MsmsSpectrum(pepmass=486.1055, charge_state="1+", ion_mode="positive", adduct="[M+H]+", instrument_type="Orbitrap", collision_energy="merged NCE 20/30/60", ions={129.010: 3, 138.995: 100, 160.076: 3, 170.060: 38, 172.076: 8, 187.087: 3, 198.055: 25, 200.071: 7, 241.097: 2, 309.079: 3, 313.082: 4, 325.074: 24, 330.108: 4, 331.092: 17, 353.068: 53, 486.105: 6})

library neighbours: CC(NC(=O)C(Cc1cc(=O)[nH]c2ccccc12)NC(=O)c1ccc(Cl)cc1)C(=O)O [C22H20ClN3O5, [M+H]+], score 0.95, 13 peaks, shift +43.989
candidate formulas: C23H20ClN3O7 (-1.6 ppm), C16H26Cl2N5O6P (-3.2 ppm), C18H23ClF3N3O5S (-3.5 ppm); 207 CHNOPSFCl formulas within 5 ppm
formula: C23H20ClN3O7
precursor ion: C23H21ClN3O7+
fragments: 353.068 C19H14ClN2O3+; 170.060 C11H8NO+; 138.995 C7H4ClO+
smiles: O=C(O)CC(NC(=O)C(Cc1cc(=O)[nH]c2ccccc12)NC(=O)c1ccc(Cl)cc1)C(=O)O
